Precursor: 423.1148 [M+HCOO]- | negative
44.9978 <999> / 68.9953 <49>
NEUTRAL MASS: 378.1167
FORMULA: C17H16F6N2O
FRAGMENTS: 68.9953 CF3-
CLASS: Quinolines and derivatives / 4-quinolinemethanols
SMILES: OC(c1cc(C(F)(F)F)nc2c(C(F)(F)F)cccc12)C1CCCCN1
NAME: mefloquine
INSTRUMENT: Orbitrap ID-X
COLLISION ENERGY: NCE 60%
